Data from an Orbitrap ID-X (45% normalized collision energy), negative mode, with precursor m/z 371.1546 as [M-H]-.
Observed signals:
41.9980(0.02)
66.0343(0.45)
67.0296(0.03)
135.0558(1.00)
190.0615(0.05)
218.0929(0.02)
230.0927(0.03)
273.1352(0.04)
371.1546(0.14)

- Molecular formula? C19H24N4O2S
- Structural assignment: O=C(NCC1CCN(Cc2cccs2)CC1)c1cc(=O)[nH]c(C2CC2)n1
